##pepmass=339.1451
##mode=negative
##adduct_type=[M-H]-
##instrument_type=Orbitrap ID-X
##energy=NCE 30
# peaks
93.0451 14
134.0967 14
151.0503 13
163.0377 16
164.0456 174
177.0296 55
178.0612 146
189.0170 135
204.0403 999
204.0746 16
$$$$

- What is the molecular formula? C18H20N4O3
- Proposed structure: O=C(Cn1c(C)nc2onc(C)c2c1=O)Nc1c(C)cc(C)cc1C
- Name: 2-{3,6-DIMETHYL-4-OXO-4H,5H-[1,2]OXAZOLO[5,4-D]PYRIMIDIN-5-YL}-N-(2,4,6-TRIMETHYLPHENYL)ACETAMIDE
